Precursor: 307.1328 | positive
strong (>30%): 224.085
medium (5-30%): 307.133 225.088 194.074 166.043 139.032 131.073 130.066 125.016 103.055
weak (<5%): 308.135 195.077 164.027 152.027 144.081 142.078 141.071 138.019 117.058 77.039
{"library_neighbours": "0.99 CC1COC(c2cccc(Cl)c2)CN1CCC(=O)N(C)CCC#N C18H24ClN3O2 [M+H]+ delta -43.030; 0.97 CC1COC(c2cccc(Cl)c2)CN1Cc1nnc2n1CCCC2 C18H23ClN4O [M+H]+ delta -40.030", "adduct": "[M+H]+", "formula": "C15H19ClN4O", "fragments": "224.085 C12H15ClNO+; 194.074 C11H13ClN+; 125.016 C7H6Cl+", "diagnostic_ions": "125.016 = chlorobenzyl", "smiles": "CC1COC(c2cccc(Cl)c2)CN1Cc1ncnn1C", "instrument": "Bruker timsTOF Pro 2", "collision_energy": "stepped 20/40/60 eV", "ccs": "174.9"}
